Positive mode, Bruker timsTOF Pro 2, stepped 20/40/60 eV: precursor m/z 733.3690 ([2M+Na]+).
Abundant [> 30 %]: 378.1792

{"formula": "C20H25N3O3"}
